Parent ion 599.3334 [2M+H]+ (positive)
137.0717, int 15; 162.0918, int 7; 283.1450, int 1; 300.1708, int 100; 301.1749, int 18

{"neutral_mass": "299.1634", "formula": "C17H21N3O2", "fragments": "300.1708 C17H22N3O2+, 162.0918 C10H12NO+, 137.0717 C7H9N2O+", "smiles": "CCc1nn(C)cc1C(=O)N1CC(C)Oc2cc(C)ccc21", "name": "4-(3-ethyl-1-methyl-1H-pyrazole-4-carbonyl)-2,7-dimethyl-3,4-dihydro-2H-1,4-benzoxazine", "instrument": "Bruker timsTOF Pro 2", "collision_energy": "20/40/60 eV combined", "ccs": "247.5"}
